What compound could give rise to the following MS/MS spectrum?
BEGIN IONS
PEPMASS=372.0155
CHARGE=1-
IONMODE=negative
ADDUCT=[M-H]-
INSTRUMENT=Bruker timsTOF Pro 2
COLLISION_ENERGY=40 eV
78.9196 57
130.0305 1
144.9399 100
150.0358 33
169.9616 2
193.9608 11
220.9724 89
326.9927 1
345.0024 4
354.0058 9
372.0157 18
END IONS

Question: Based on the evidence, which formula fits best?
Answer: C17H13BrFN3O
Question: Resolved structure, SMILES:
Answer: c1(Br)cnn(-c2cccc(C(=O)Nc3ccc(F)cc3C)c2)c1
